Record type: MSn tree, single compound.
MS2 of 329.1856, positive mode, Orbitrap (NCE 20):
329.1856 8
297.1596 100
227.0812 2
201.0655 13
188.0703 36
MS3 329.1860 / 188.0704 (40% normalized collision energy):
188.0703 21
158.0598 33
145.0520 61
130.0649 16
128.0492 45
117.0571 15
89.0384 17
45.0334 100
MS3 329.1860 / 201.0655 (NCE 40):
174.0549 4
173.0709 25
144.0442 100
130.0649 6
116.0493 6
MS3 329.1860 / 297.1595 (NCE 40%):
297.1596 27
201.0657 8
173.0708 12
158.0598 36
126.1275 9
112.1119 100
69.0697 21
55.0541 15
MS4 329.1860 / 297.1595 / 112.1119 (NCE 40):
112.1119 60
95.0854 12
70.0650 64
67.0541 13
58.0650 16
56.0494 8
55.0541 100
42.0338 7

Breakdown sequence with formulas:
C19H25N2O3+, minus C8H15NO gives C11H10NO2+
C19H25N2O3+, minus C8H16O gives C11H9N2O2+
C19H25N2O3+, minus CH4O gives C18H21N2O2+, minus C11H7NO2 gives C7H14N+
ADDUCT	[M+H]+
FORMULA	C19H24N2O3
SMILES	c1cccc2c1c(C(=O)OC)cn2CC(=O)N1C(C)CCCC1C
